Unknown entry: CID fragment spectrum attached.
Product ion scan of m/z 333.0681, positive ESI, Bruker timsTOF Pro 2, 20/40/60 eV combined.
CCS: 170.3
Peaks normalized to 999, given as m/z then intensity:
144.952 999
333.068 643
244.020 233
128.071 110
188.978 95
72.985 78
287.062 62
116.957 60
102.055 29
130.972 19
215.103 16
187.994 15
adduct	[M+H]+
formula	C13H17ClN2O4S
smiles	CN(CC(=O)O)CC1CN(C(=O)c2ccc(Cl)s2)CCO1
